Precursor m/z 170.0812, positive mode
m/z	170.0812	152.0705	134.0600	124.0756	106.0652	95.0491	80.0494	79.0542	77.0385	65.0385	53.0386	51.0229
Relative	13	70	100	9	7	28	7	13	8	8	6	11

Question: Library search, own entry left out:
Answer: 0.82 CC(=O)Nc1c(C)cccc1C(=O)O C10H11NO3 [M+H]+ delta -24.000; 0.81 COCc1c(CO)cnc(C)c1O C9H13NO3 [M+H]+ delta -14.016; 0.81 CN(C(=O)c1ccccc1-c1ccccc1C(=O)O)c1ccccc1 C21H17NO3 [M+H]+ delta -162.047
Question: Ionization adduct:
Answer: [M+H]+
Question: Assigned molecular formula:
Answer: C8H11NO3
Question: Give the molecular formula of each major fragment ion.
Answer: 152.0705 C8H10NO2+, 134.0600 C8H8NO+, 124.0756 C7H10NO+, 106.0652 C7H8N+, 80.0494 C5H6N+
Question: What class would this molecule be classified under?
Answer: Pyridoxines
Question: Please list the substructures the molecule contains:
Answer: alcohol; pyridine
Question: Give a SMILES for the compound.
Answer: Cc1ncc(CO)c(CO)c1O
Question: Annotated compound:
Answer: pyridoxine
Question: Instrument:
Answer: Orbitrap ID-X, MSn scans merged into one pseudo-MS2
Question: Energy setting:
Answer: stepped or merged NCE 20/30/40/60
